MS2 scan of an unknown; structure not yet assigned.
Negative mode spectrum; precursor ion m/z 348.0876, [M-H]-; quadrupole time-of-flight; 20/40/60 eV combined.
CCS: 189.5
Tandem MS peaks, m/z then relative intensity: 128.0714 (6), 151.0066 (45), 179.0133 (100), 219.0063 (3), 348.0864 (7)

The [M-H]- assignment implies a neutral mass of 348.0876 + 1.0073 = 349.0949 Da.
Taking C15H16ClN5O3 from the 94 candidates at 10 ppm (+2.0 ppm error, RDBE 10).
MS2 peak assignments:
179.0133 C7H4ClN4-, loss of C8H11NO3
128.0714 C6H10NO2-, loss of C9H5ClN4O
Fragments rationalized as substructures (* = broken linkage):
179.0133 *n1nnc(-c2ccc(Cl)cc2)n1
128.0714 *N1CCCCC1C(=O)O
These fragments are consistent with 1-{2-[5-(4-chlorophenyl)-2H-1,2,3,4-tetrazol-2-yl]acetyl}piperidine-2-carboxylic acid, C15H16ClN5O3 (C1(C(=O)O)CCCCN1C(=O)Cn1nnc(-c2ccc(Cl)cc2)n1).
